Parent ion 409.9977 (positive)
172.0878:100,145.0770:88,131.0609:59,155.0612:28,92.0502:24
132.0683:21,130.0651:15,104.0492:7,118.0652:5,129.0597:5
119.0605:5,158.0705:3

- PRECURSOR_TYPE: [M+H]+
- Proposed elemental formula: C16H13BrFN3O2S
- Substructures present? sulfonamide; benzene ring; pyrazole; aryl fluoride; aryl bromide
- Output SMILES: Cc1cc(NS(=O)(=O)c2ccc(Br)c(F)c2)n(-c2ccccc2)n1
- Which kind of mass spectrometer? Bruker timsTOF Pro 2
- Energy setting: 60 eV
- Collision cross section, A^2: 183.2
